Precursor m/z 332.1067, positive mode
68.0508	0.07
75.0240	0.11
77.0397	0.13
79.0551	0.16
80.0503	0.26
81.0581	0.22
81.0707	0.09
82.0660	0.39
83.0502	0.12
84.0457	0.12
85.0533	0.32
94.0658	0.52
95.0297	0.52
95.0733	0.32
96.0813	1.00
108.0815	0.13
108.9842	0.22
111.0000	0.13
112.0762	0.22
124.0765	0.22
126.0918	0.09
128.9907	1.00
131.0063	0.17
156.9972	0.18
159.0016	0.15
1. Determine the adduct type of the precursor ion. [M+H]+
2. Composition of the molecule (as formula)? C15H19ClFNO4
3. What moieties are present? amide; alcohol; methoxy; benzene ring; piperidine; aryl fluoride; aryl chloride
4. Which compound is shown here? 2-(2-chloro-4-fluorophenoxy)-1-[4-hydroxy-4-(methoxymethyl)piperidin-1-yl]ethan-1-one
5. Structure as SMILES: COCC1(O)CCN(C(=O)COc2ccc(F)cc2Cl)CC1
6. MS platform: Bruker timsTOF Pro 2
7. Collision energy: 60 eV
8. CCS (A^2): 174.8
